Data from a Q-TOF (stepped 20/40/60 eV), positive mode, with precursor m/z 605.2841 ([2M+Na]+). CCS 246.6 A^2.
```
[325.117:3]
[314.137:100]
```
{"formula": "C16H21NO4", "smiles": "CCOC(C(=O)N1CCC(C(=O)O)CC1)c1ccccc1"}
